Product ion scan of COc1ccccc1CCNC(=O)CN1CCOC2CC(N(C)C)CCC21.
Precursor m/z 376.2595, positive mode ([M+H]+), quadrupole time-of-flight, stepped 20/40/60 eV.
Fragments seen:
79.054 4 <C6H7+>; 81.070 4 <C6H9+>; 84.081 12 <C5H10N+>; 94.065 3 <C6H8N+>; 105.070 5 <C8H9+>; 122.097 3 <C8H12N+>; 124.112 25 <C8H14N+>; 135.081 16 <C9H11O+>; 152.107 29 <C9H14NO+>; 197.166 33 <C11H21N2O+>; 235.145 3 <C13H19N2O2+>; 376.260 100 <C21H34N3O3+>
CCS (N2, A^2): 192.7
